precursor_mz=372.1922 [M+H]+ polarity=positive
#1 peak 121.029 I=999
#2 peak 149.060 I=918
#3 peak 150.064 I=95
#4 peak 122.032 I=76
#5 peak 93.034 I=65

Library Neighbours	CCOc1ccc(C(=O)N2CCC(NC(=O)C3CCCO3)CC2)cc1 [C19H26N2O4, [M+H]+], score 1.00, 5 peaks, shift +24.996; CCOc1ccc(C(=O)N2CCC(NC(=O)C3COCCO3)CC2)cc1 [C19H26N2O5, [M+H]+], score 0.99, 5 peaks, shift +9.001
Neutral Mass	371.1845
Candidate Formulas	C20H25N3O4 (+1.1 ppm), C14H30ClN3O6 (+7.0 ppm), C20H26ClN5 (-7.4 ppm), C23H27ClFN (+8.9 ppm); 60 CHNOPSFCl formulas within 10 ppm
Formula	C20H25N3O4
Smiles	CCOc1ccc(C(=O)N2CCC(OC)(c3nc(C4CC4)no3)CC2)cc1
Instrument	Bruker timsTOF Pro 2
Collision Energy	40 eV
Ccs	198.8
